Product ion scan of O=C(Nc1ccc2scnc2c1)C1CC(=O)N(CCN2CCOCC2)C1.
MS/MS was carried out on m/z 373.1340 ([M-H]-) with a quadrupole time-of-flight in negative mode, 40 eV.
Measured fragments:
# High (30-100%)
149.0175 [C7H5N2S-]; 203.0278 [C10H7N2OS-]; 211.1092 [C10H15N2O3-]; 231.0232 [C11H7N2O2S-]; 373.1352 [C18H21N4O3S-]
# Mid (5-30%)
183.1138 [C9H15N2O2-]; 285.1540
